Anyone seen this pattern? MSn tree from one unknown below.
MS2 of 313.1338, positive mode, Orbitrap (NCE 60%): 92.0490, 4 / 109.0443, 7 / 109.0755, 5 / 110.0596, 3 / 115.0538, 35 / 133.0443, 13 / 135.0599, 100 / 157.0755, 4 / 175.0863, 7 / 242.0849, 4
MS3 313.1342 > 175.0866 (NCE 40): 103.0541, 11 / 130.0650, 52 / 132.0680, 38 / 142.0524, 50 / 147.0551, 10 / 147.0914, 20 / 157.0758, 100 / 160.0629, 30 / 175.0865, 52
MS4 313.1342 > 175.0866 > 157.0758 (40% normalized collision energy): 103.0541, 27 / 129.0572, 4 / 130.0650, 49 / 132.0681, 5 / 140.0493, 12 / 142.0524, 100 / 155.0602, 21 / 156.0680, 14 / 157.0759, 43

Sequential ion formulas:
C18H18FN2O2+ -(C8H7FO)-> C10H11N2O+ -(H2O)-> C10H9N2+
Question: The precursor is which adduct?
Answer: [M+H]+
Question: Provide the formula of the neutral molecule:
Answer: C18H17FN2O2
Question: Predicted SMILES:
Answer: c1ccc(NC(C)=O)cc1NC(=O)C1(c2ccc(F)cc2)CC1
